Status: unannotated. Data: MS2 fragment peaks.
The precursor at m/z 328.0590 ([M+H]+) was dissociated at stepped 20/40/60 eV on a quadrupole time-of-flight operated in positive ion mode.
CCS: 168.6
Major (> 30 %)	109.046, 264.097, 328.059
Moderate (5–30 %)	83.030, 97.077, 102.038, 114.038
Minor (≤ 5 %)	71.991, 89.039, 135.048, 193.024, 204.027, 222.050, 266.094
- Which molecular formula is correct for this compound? C13H14FN3O2S2
- What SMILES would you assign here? O=S(=O)(Cc1cccc(F)c1)c1nnc(N2CCCC2)s1
